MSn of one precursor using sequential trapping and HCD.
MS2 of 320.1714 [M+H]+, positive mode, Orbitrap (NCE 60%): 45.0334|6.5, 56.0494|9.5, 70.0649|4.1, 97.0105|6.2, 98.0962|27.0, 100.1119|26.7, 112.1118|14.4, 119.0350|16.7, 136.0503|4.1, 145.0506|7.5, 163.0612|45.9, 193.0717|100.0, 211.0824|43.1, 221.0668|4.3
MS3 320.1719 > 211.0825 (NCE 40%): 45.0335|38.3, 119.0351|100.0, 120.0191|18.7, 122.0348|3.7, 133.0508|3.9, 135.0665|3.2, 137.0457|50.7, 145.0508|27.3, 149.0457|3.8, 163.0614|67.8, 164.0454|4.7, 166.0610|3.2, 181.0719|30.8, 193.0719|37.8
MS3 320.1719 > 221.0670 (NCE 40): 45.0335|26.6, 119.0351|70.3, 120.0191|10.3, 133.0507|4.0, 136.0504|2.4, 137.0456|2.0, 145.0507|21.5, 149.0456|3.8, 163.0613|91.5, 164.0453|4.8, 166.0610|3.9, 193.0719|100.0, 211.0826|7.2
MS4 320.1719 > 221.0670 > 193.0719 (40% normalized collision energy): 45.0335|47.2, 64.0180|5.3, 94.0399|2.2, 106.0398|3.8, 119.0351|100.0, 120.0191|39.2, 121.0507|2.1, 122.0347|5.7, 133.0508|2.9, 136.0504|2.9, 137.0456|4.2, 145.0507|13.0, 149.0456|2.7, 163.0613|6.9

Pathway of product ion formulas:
C15H22N5O3+ -(C6H13N)-> C9H9N4O3+ -(CO)-> C8H9N4O2+
Which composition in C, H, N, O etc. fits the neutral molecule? C15H21N5O3
Deduced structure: CC1CCN(C(=O)Cn2cnc3c(cnn3CCO)c2=O)CC1
